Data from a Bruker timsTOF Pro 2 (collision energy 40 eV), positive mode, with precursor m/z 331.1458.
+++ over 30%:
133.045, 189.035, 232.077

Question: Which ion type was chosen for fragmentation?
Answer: [M+H]+
Question: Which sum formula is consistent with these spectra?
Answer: C18H19FN2O3
Question: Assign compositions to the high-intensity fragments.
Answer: 232.077 C13H11FNO2+, 189.035 C11H6FO2+, 133.045 C9H6F+
Question: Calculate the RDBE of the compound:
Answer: 10
Question: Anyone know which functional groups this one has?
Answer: amide, lactam, benzene ring, piperazine, furan, aryl fluoride
Question: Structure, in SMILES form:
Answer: N1CCN(C(=O)c2ccc(-c3ccc(F)cc3)o2)C(CCC)C1=O
